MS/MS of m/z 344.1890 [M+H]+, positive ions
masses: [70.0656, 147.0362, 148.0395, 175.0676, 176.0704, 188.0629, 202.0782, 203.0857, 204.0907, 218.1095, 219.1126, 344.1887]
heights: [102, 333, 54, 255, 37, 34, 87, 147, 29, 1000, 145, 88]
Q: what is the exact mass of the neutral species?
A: 343.1808
Q: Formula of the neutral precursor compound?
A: C18H22FN5O
Q: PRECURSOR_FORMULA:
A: C18H23FN5O+
Q: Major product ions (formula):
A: 218.1095 C12H13FN3+, 202.0782 C11H9FN3+, 175.0676 C10H8FN2+, 147.0362 C8H4FN2+, 70.0656 C4H8N+
Q: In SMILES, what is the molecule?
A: CC(C)Cc1nc(CN2CCN(c3ccc(C#N)cc3F)CC2)no1
Q: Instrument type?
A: Bruker timsTOF Pro 2
Q: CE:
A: stepped 20/40/60 eV
Q: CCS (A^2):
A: 193.2
